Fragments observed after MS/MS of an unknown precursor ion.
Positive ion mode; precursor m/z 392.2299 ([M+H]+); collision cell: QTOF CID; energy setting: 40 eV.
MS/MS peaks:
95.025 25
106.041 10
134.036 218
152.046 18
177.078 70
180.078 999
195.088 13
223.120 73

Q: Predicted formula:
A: C19H29N5O4
Q: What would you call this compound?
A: 1-(2,2-diethoxyethyl)-4-[3-(1-methyl-1H-pyrrol-2-yl)morpholine-4-carbonyl]-1H-pyrazol-5-amine
Q: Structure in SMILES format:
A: CCOC(Cn1ncc(C(=O)N2CCOCC2c2cccn2C)c1N)OCC
